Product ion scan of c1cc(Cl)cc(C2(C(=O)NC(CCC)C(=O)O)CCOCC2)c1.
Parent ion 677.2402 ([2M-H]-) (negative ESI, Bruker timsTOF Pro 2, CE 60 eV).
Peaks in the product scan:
338.116 <100> C17H21ClNO4-; 142.051 <19> C6H8NO3-; 195.058 <15> C11H12ClO-; 294.127 <6> C16H21ClNO2-; 161.097 <2> C11H13O-
